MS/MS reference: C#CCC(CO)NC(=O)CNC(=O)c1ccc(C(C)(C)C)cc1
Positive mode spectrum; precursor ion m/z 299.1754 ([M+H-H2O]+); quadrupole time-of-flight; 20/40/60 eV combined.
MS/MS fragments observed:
91.055 ... 10; 103.055 ... 2; 105.071 ... 11; 117.071 ... 5; 118.079 ... 18; 133.102 ... 5; 146.073 ... 13; 161.097 ... 100; 281.165 ... 3; 299.176 ... 27
